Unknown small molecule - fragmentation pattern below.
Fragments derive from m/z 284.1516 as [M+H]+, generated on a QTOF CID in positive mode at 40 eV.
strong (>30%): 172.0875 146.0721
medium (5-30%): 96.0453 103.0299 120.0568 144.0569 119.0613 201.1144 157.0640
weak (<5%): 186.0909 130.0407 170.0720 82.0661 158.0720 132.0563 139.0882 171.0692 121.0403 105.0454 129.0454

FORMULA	C15H17N5O
SMILES	Cc1cc(CN2CCN(c3ccc(C#N)cn3)CC2)on1
